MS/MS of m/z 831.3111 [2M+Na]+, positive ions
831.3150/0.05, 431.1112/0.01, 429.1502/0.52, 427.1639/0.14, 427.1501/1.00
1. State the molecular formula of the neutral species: C20H25ClN4O3
2. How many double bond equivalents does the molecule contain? 10
3. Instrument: Bruker timsTOF Pro 2
4. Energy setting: 20 eV
5. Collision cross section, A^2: 272.0
